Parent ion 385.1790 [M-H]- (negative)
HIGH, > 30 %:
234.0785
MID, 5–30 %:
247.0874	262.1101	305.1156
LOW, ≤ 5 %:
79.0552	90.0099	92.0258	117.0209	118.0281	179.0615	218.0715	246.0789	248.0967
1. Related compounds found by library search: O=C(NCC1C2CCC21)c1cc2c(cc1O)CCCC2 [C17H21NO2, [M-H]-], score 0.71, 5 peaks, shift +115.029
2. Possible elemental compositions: C22H22N6O (+2.0 ppm), C20H27N4O2P (-2.3 ppm), C18H30N2O5S (-3.3 ppm), C18H36ClFOS2 (-4.5 ppm), C11H28ClFN10S (-7.5 ppm); 81 CHNOPSFCl formulas within 10 ppm
3. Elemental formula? C22H22N6O
4. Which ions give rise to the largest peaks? 305.1156 C16H13N6O-, 262.1101 C15H12N5-, 234.0785 C13H8N5-, 118.0281 C7H4NO-, 117.0209 C5HN4-
5. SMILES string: O=C(C#CC1CCC1)NCCC1CN(c2ncnc3[nH]ncc23)c2ccccc21
6. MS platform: Bruker timsTOF Pro 2
7. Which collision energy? 60 eV
8. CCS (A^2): 192.5
